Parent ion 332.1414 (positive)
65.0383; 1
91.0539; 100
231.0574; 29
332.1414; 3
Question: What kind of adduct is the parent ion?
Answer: [M+H]+
Question: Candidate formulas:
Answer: C19H22ClNO2 (+0.7 ppm), C10H18FN9OS (+0.7 ppm), C13H17N9S (+4.1 ppm); 27 CHNOPSFCl formulas within 5 ppm
Question: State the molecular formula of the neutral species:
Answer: C19H22ClNO2
Question: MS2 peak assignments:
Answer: 231.0574 C14H12ClO+; 91.0539 C7H7+
Question: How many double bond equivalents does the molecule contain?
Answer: 9
Question: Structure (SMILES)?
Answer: Clc1cc(CNCC2CCCO2)ccc1OCc1ccccc1
Question: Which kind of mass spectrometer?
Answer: Orbitrap ID-X
Question: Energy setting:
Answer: merged NCE 15/20/60
